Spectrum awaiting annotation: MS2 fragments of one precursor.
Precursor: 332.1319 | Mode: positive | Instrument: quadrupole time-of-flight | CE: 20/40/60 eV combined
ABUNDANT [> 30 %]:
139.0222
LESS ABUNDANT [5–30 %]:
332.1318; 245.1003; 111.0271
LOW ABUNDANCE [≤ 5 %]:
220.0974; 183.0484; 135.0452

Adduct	[M+H]+
Neutral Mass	331.1242
Precursor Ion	C18H22NO3S+
Formula	C18H21NO3S
Smiles	COc1cccc(C2CN(C(=O)c3csc(C)c3C)CCO2)c1
